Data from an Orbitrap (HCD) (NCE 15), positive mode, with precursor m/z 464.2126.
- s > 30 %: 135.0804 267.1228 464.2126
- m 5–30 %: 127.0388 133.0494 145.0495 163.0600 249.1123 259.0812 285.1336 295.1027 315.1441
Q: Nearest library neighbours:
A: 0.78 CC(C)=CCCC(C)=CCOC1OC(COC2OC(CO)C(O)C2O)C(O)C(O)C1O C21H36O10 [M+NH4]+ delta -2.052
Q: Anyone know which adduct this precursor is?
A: [M+NH4]+
Q: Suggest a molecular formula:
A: C20H30O11
Q: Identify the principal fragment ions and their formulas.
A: 315.1441 C15H23O7+; 295.1027 C11H19O9+; 267.1228 C14H19O5+; 259.0812 C11H15O7+; 249.1123 C14H17O4+; 163.0600 C6H11O5+; 145.0495 C6H9O4+; 135.0804 C9H11O+
Q: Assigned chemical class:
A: Organooxygen compounds / Carbohydrates and carbohydrate conjugates
Q: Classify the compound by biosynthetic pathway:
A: Shikimates and Phenylpropanoids > Phenylethanoids (C6-C2) > Phenylethanoids
Q: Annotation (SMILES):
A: COc1ccc(CCOC2OC(COC3OCC(O)C(O)C3O)C(O)C(O)C2O)cc1
Q: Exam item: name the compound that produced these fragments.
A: 2-(4-methoxyphenyl)ethyl 6-O-a-L-arabinopyranosyl-b-D-glucopyranoside
Q: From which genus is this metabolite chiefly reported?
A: Rhodiola
